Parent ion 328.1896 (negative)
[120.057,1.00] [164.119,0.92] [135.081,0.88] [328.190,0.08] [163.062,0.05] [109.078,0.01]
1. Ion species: [M-H]-
2. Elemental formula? C16H23N7O
3. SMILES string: CCN(CC)c1ccc(NC(=O)NCc2nncn2C2CC2)cn1
4. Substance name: 3-[(4-cyclopropyl-4H-1,2,4-triazol-3-yl)methyl]-1-[6-(diethylamino)pyridin-3-yl]urea
5. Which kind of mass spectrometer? Bruker timsTOF Pro 2
6. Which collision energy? 20/40/60 eV combined
7. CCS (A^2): 186.6
